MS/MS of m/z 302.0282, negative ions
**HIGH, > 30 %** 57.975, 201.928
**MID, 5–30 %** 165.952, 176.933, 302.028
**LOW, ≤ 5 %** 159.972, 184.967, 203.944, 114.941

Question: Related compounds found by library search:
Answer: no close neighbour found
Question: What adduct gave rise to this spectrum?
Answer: [M-H]-
Question: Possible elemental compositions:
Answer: C9H13Cl2F2N3O2 (+0.6 ppm), C10H13N3O4S2 (+2.4 ppm), C12H15Cl2N3S (-3.0 ppm); 31 CHNOPSFCl formulas within 5 ppm
Question: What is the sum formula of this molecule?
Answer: C12H15Cl2N3S
Question: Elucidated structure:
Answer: CN1CCN(C(=S)Nc2ccc(Cl)c(Cl)c2)CC1
Question: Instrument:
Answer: Orbitrap ID-X
Question: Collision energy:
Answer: 60% (normalized)
